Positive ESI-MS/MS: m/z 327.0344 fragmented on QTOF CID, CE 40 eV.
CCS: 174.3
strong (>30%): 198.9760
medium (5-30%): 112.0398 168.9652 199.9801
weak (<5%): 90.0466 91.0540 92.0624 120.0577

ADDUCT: [M+H]+
FORMULA: C13H15BrN2O3
SMILES: COc1cc(Br)cc(CNC(=O)C2CC2C(N)=O)c1
NAME: rac-(1R,2S)-N1-[(3-bromo-5-methoxyphenyl)methyl]cyclopropane-1,2-dicarboxamide
